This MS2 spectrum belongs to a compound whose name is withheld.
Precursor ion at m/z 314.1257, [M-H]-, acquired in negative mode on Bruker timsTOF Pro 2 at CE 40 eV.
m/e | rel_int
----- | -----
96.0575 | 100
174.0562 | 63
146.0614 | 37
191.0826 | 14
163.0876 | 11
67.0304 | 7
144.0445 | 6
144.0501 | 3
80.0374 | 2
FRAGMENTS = 191.0826 C10H11N2O2-, 174.0562 C10H8NO2-, 163.0876 C9H11N2O-, 146.0614 C9H8NO-, 96.0575 C4H6N3-
FORMULA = C15H17N5O3
GROUPS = lactam; urea; benzene ring; pyrazole
SMILES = CC(NC(=O)NCc1cc[nH]n1)c1ccc2c(c1)NC(=O)CO2
